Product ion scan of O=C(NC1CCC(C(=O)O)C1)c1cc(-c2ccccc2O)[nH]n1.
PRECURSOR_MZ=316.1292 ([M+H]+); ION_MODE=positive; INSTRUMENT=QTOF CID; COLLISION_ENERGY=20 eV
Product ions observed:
186.067|2
187.051|100
205.062|6
298.120|43
316.130|34
Collision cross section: 174.6
